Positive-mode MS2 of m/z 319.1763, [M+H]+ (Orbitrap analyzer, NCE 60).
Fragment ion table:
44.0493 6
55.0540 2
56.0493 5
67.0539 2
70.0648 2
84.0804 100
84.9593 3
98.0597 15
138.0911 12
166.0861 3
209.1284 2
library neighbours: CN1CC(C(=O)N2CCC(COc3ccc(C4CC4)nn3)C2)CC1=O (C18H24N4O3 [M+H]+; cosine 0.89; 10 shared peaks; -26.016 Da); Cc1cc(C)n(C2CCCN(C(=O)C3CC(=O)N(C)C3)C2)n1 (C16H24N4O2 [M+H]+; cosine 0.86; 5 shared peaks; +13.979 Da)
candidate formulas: C16H22N4O3 (-0.5 ppm), C11H22F4N4O2 (+3.6 ppm), C15H26O7 (+3.7 ppm), C13H23FN4O4 (-4.1 ppm); 15 CHNOPSFCl formulas within 5 ppm
formula: C16H22N4O3
diagnostic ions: 84.0804 = tetrahydropyridinium (piperidine type); 70.0648 = pyrrolinium (proline/pyrrolidine immonium)
smiles: Cc1ccc(OC2CCCN(C(=O)C3CC(=O)N(C)C3)C2)nn1
